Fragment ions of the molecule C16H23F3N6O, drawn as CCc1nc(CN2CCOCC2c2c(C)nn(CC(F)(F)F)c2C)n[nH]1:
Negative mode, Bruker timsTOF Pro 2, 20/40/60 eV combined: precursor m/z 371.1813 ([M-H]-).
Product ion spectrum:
>30%:
351.176,371.182
5-30%:
109.065,110.041,110.072,136.064,179.063,192.095,193.109,199.069,321.167,331.170
